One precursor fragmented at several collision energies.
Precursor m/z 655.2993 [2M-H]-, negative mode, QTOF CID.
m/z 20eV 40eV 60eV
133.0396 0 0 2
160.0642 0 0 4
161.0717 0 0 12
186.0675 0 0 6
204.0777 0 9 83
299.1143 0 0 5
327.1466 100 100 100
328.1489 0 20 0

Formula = C17H20N4O3
Smiles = CCn1c(=O)[nH]c2cc(C(=O)NC(C)c3c(C)noc3C)ccc21
